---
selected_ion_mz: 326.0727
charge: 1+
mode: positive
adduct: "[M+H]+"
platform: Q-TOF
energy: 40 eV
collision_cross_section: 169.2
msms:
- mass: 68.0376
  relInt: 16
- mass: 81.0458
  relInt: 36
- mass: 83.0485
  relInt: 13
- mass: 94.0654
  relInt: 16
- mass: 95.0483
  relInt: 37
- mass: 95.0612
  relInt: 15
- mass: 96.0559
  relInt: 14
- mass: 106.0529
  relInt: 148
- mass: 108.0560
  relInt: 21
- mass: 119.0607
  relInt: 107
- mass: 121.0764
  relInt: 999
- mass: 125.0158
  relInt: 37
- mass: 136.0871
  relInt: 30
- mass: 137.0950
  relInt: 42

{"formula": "C14H16ClN3O2S", "smiles": "Cc1cccc(Cl)c1S(=O)(=O)NC1CC(C)n2ccnc21"}
